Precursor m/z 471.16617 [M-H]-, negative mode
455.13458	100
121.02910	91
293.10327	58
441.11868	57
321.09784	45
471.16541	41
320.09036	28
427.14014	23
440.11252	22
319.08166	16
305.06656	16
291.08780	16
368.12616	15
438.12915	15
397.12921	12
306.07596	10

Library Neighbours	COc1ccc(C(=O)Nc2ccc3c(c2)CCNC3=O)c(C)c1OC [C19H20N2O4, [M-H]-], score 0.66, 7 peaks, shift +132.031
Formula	C26H24N4O5
Precursor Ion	C26H23N4O5-
Class	Anilides
Smiles	O(C)c1cc2nc(NC)nc(-c3cccc(NC(=O)c4ccc(C(=O)OC)cc4)c3)c2cc1OC
Name	Lotamilast
Instrument	Orbitrap ID-X
Collision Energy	45% (normalized)
